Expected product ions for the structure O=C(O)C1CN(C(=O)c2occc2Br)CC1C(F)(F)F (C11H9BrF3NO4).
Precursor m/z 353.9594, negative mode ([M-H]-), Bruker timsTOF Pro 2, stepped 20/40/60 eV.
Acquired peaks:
[78.9182 91], [144.9294 100], [169.9242 23], [170.0249 22], [187.9352 27], [289.9634 46], [309.9697 35], [353.9589 94]
Collision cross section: 174.9
